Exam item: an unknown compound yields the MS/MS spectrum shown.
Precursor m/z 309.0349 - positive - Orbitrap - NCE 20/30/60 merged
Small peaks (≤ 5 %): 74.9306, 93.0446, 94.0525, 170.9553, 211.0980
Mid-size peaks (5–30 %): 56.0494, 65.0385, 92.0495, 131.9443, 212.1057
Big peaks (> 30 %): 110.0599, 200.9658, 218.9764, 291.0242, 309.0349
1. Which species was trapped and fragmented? [M+H]+
2. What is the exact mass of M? 308.0273
3. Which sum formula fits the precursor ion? C12H14BrN4O+
4. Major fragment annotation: 291.0242 C12H12BrN4+; 200.9658 C6H6BrN2O+; 92.0495 C6H6N+
5. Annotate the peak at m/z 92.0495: C6H6N+
6. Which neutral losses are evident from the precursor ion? H2O (water) to 291.0242
7. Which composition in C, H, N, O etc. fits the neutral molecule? C12H13BrN4O
8. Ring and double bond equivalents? 8
9. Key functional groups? amide, pyridine, pyrazole, aryl bromide
10. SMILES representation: Cc1c(Br)c(C(=O)NCc2ccccn2)nn1C
